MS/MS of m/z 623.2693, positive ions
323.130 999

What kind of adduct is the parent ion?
[2M+Na]+
Give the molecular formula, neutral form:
C13H18F2N4O2
Precursor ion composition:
C26H36F4N8NaO4+
Instrument:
Bruker timsTOF Pro 2
Collision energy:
stepped 20/40/60 eV
Collision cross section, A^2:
249.5
